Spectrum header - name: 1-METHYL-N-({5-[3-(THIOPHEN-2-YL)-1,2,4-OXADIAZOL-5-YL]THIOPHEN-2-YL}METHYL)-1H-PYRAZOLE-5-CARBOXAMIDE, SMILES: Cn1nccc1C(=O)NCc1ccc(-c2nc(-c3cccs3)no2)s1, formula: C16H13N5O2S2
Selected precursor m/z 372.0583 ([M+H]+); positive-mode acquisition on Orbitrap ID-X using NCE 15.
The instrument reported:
108.0555 [0.03]
110.9897 [1.00]
137.0167 [0.02]
138.0661 [0.12]
234.9993 [0.07]
246.9991 [0.09]
262.0640 [0.04]
372.0576 [0.05]
